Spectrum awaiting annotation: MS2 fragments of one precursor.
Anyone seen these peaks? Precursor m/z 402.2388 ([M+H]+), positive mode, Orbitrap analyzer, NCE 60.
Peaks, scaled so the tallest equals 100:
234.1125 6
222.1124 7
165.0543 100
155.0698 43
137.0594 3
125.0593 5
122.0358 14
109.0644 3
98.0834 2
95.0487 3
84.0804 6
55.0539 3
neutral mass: 401.2315
precursor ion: C22H32N3O4+
fragments: 234.1125 C13H16NO3+; 222.1124 C12H16NO3+; 165.0543 C9H9O3+; 125.0593 C7H9O2+; 84.0804 C5H10N+
formula: C22H31N3O4
rdbe: 9
smiles: COc1cc(OC)cc(C(=O)N2CCCN(C3CCN(CC4CC4)C3=O)CC2)c1
name: 1-(CYCLOPROPYLMETHYL)-3-[4-(3,5-DIMETHOXYBENZOYL)-1,4-DIAZEPAN-1-YL]PYRROLIDIN-2-ONE
